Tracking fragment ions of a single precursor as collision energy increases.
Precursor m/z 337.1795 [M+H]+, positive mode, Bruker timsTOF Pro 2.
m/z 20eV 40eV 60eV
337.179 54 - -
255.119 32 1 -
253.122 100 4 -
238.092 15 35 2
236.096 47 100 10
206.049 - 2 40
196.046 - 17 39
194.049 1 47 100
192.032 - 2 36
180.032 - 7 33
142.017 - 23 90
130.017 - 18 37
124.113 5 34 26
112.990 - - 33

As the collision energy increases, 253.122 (C12H18ClN4+) gives way to 194.049 (C9H9ClN3+) as the dominant ion.
Q: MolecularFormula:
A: C17H25ClN4O
Q: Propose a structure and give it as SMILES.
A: CCC(C)C(=O)NC1(C2CCN(c3ncc(Cl)cn3)CC2)CC1
